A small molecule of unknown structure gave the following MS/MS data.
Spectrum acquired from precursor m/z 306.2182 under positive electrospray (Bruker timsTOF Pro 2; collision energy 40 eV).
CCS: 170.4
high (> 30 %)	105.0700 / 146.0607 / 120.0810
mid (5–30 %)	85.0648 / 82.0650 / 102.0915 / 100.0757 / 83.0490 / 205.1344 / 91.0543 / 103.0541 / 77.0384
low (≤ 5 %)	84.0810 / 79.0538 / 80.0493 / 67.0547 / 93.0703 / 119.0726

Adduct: [M+H]+
Fragments: 146.0607 C9H8NO+, 120.0810 C8H10N+, 105.0700 C8H9+, 85.0648 C5H9O+, 82.0650 C5H8N+
Formula: C17H27N3O2
Rdbe: 6
Smiles: CCN(C)Cc1cccc(CNC(=O)NCC2CCCO2)c1
